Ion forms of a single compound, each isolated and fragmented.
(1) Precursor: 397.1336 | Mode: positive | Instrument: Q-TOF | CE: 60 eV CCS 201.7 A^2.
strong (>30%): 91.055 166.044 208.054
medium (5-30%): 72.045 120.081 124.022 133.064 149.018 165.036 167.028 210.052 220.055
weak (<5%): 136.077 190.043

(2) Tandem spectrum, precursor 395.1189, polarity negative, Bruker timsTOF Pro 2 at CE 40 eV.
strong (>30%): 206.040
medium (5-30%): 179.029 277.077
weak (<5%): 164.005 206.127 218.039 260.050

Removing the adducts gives 396.1263 from 397.1336 as [M+H]+, 396.1262 from 395.1189 as [M-H]-.
Deduce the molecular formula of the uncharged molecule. C20H20N4O3S. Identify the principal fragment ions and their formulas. from the [M+H]+ precursor, 208.054 C9H10N3OS+, 166.044 C7H8N3S+, 133.064 C9H9O+, 120.081 C8H10N+, 91.055 C7H7+. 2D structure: C(=O)(CCNC(=O)Cc1ccccc1)Nc1nc2ccc(NC(C)=O)cc2s1.
